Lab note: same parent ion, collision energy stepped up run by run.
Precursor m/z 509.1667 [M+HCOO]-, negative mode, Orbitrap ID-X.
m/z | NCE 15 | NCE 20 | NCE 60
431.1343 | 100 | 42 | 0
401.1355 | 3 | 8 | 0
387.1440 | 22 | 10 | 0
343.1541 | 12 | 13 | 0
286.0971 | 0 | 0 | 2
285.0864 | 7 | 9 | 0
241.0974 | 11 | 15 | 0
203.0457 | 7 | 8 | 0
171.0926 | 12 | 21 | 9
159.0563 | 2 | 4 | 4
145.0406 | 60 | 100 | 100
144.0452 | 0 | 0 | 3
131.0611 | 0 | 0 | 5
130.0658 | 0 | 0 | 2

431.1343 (C23H19N4O5-) rules the low-energy spectrum, and 145.0406 (C8H5N2O-) rules the high-energy one.
- Product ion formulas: 431.1343 C23H19N4O5-, 241.0974 C14H13N2O2-, 171.0926 C11H11N2-, 145.0406 C8H5N2O-
- Write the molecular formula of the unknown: C24H24N4O6
- Tentative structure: COC(=O)C(CC1(O)c2ccccc2N2C(=O)C(C)(C)N(O)C21)n1cnc2ccccc2c1=O
- Common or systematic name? Tryptoquivaline R
